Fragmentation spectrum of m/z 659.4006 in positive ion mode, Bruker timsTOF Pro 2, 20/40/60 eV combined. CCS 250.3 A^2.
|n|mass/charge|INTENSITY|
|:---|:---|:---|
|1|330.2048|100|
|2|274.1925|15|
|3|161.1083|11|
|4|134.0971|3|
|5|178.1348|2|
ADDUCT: [2M+H]+
FORMULA: C16H23N7O
SMILES: CC1CC(CNC(=O)CC2CCC2)CN1c1ccc2nnnn2n1
